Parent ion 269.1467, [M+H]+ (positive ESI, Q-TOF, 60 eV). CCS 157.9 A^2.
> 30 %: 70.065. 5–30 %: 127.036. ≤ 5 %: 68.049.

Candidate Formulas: C9H16N8O2 (-0.7 ppm), C11H19F3N2O2 (-1.6 ppm), C14H18F2N2O (+2.6 ppm), C17H17FN2 (+6.9 ppm); 17 CHNOPSFCl formulas within 10 ppm
Formula: C14H18F2N2O
Fragments: 127.036 C7H5F2+, 70.065 C4H8N+, 68.049 C4H6N+
Smiles: C(CCc1cc(F)cc(F)c1)NC(=O)C1CCCN1
Name: N-[3-(3,5-difluorophenyl)propyl]pyrrolidine-2-carboxamide
